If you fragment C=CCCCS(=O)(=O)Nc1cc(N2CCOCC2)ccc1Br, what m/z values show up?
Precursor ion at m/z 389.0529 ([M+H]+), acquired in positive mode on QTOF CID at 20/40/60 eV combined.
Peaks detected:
mass/charge    Height
93.057         97
120.069        262
132.069        91
145.076        110
146.084        104
147.092        144
150.091        97
170.968        74
176.095        176
177.102        155
178.110        454
197.979        145
225.002        85
256.021        427
310.135        999
389.053        826
